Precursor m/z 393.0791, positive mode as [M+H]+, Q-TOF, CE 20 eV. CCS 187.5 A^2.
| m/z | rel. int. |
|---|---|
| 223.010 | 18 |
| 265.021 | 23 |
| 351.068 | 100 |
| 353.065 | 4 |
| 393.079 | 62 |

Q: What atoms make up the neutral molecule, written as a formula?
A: C17H17ClN4O3S
Q: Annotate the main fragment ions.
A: 351.068 C15H16ClN4O2S+, 265.021 C12H10ClN2OS+, 223.010 C10H8ClN2S+
Q: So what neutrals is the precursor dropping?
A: C2H2O (ketene) to 351.068
Q: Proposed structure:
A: CC(=O)N(c1ccc(Cl)cc1)c1nc(Cn2c(C(C)C)noc2=O)cs1
